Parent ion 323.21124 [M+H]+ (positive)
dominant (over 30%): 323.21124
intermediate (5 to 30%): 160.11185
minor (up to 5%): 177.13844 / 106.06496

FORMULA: C21H26N2O
FRAGMENTS: 160.11185 C11H14N+
SMILES: Cc1ccccc1CCC(=O)NCC1CCCN1c1ccccc1
INSTRUMENT: Orbitrap ID-X
COLLISION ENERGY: 20% (normalized)
